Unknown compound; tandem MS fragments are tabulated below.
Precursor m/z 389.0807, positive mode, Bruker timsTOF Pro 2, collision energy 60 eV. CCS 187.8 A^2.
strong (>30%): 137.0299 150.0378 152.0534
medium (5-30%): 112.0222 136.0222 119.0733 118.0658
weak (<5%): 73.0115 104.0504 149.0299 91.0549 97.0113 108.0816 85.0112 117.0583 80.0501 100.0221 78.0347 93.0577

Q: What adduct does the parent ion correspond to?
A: [M+H]+
Q: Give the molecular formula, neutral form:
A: C16H18F2N2O3S2
Q: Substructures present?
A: sulfonamide; benzene ring; thiazole
Q: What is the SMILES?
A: Cc1cnc(C(NS(=O)(=O)c2ccc(OCC(F)F)cc2)C2CC2)s1
Q: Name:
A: N-[cyclopropyl(5-methyl-1,3-thiazol-2-yl)methyl]-4-(2,2-difluoroethoxy)benzene-1-sulfonamide
